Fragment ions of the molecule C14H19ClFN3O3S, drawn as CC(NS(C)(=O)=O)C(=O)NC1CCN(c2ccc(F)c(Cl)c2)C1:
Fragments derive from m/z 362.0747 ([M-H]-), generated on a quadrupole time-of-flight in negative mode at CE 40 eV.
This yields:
strong (>30%): 284.098
medium (5-30%): 78.986 87.057 93.997 127.087
weak (<5%): 120.012
